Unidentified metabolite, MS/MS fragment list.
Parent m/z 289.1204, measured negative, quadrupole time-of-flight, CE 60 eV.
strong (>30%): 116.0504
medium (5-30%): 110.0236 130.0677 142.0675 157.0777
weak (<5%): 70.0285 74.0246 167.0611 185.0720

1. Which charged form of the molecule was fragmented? [M-H]-
2. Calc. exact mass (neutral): 290.1267
3. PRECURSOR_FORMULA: C15H17N2O4-
4. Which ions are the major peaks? 157.0777 C10H9N2-; 142.0675 C10H8N-; 116.0504 C8H6N-
5. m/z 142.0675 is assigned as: C10H8N-
6. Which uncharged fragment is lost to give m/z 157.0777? C5H8O4
7. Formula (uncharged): C15H18N2O4
8. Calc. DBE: 8
9. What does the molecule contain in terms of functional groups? carboxylic acid; amide; methoxy; benzene ring; indole
10. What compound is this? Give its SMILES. COC(C)C(=O)NC(Cc1c[nH]c2ccccc12)C(=O)O
